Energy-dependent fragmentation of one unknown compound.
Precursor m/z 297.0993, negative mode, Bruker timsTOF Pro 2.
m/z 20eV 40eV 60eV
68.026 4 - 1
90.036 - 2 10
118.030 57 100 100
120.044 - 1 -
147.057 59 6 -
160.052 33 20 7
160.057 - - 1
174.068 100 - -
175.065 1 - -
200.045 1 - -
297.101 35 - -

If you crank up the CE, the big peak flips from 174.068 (C9H8N3O-) to 118.030 (C7H4NO-).
{"adduct": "[M-H]-", "fragments": "174.068 C9H8N3O-; 160.052 C8H6N3O-; 118.030 C7H4NO-; 90.036 C6H4N-", "formula": "C15H14N4O3", "smiles": "n1nc[nH]c1-c1ccccc1OCC(=O)NCc1ccco1"}
